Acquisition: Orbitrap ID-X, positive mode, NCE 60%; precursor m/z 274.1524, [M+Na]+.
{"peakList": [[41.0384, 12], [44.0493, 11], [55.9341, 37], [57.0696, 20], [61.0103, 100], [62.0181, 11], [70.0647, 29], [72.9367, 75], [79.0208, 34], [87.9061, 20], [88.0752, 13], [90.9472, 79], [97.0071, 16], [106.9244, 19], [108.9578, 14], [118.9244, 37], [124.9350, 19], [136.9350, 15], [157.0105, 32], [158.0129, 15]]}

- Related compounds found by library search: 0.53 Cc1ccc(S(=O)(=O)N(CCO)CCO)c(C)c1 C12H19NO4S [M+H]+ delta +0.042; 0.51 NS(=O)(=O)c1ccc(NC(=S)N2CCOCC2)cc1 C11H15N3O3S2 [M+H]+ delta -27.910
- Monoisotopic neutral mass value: 251.1634
- What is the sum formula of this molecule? C13H21N3O2
